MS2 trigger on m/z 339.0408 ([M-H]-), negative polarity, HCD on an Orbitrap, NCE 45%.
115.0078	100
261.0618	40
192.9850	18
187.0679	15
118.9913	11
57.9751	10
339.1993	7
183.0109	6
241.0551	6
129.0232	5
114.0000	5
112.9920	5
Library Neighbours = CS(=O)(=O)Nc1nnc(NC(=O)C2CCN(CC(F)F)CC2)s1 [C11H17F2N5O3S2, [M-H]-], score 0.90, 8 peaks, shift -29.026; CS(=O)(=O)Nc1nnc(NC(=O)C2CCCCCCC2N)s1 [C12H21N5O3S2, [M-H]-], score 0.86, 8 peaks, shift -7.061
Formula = C10H14F2N4O3S2
Precursor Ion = C10H13F2N4O3S2-
Fragments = 261.0618 C9H11F2N4OS-; 115.0078 C2H3N4S-; 112.9920 C2HN4S-
Smiles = CS(=O)(=O)Nc1nnc(NC(=O)C2CCCC(F)(F)C2)s1
